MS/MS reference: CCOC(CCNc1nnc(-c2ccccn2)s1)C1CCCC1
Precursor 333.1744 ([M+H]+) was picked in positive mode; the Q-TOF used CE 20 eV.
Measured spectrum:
strong (>30%): 287.133 333.175
medium (5-30%): 179.040 191.040
CCS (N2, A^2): 182.0
